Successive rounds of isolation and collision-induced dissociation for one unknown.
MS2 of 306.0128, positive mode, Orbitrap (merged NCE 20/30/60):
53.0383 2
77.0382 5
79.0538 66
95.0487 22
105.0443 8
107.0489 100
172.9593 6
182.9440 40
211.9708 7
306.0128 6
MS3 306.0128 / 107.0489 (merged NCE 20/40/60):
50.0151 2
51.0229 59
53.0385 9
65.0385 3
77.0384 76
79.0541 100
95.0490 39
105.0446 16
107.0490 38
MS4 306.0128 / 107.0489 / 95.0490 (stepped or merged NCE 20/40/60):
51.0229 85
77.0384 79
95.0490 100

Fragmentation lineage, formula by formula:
C14H13BrNO2+, minus C7H6BrNO gives C7H7O+, minus C gives C6H7O+
{"adduct": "[M+H-H2O]+", "formula": "C14H14BrNO3", "smiles": "O=C(NCCC(O)c1ccoc1)c1cccc(Br)c1"}
